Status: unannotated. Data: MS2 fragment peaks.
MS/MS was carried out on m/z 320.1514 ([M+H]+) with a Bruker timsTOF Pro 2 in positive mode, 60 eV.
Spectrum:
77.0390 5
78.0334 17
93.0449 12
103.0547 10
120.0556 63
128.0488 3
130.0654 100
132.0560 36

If [M+H]+ is correct, the neutral compound is 320.1514 - 1.0073 = 319.1441 Da.
formula_candidates=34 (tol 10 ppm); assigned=C18H17N5O; error=+2.5 ppm; rdbe=13
Formulas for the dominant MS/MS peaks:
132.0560 C7H6N3+, loss of C11H12N2O
130.0654 C9H8N+, loss of C9H10N4O; indolylmethyl (quinolinium)
120.0556 C6H6N3+, loss of C12H12N2O
77.0390 C6H5+, loss of C12H13N5O; phenyl
Which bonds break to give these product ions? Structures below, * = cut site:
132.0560 *Cc1nnc2ccccn12
130.0654 *Cc1c[nH]c2ccccc12
120.0556 *c1nnc2ccccn12
The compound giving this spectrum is 2-(1H-indol-3-yl)-N-methyl-N-({[1,2,4]triazolo[4,3-a]pyridin-3-yl}methyl)acetamide, C18H17N5O, SMILES CN(Cc1nnc2ccccn12)C(=O)Cc1c[nH]c2ccccc12.
